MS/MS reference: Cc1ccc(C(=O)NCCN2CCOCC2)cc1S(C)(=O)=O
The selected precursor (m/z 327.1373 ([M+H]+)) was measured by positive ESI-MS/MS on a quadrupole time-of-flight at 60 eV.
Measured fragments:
(197.027,85) C9H9O3S+
(161.084,73) C10H11NO+
(122.037,18)
(121.065,12) C8H9O+
(118.041,100) C8H6O+
(90.047,75) C7H6+
(89.039,18) C7H5+
(77.039,14) C6H5+
CCS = 183.0
